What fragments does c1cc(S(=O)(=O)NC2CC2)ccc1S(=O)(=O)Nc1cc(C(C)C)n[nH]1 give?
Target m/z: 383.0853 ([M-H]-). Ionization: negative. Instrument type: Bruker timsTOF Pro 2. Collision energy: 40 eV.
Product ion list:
139.9938	37
196.0440	47	C9H10NO2S-
199.1116	13
212.0387	47
248.0503	18	C11H10N3O2S-
260.0069	16	C9H10NO4S2-
263.0735	100
Collision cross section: 185.6
